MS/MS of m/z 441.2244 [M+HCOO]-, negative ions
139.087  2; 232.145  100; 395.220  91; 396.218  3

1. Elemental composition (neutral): C21H28N6O2
2. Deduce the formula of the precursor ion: C22H29N6O4-
3. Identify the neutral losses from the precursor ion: CH2O2 (formic acid from the adduct) to 395.220
4. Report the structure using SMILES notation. O=C(CN1CCC(NC(=O)NC2CCc3[nH]cnc3C2)CC1)Nc1ccccc1
5. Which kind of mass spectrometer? Bruker timsTOF Pro 2
6. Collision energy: 20/40/60 eV combined
7. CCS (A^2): 208.8
